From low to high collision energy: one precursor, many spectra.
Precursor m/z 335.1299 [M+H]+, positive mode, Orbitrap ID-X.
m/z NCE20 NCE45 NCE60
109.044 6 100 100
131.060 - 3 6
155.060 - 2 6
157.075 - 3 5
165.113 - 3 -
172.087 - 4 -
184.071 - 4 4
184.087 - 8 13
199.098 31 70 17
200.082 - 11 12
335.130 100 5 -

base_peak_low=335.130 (C19H16FN4O+); base_peak_high=109.044 (C7H6F+)
fragments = 199.098 C11H11N4+; 109.044 C7H6F+
formula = C19H15FN4O
name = 5-[(2-FLUOROPHENYL)METHYL]-3-[3-(1-METHYL-1H-PYRAZOL-5-YL)PHENYL]-1,2,4-OXADIAZOLE
smiles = Cn1nccc1-c1cccc(-c2noc(Cc3ccccc3F)n2)c1
